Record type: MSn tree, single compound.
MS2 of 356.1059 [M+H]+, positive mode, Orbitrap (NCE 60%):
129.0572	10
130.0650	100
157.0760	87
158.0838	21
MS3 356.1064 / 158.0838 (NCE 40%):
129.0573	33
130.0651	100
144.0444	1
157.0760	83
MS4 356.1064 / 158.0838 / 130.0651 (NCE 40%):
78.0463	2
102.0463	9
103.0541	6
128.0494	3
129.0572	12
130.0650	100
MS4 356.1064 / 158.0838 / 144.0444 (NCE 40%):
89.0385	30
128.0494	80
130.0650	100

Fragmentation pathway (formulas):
C18H18N3O3S+, minus C8H8NO3S gives C10H10N2+, minus CH2N gives C9H8N+
What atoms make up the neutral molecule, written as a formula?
C18H17N3O3S
Compound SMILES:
CNC(=O)c1ccc(S(=O)(=O)N(C)c2cccc3cccnc23)cc1
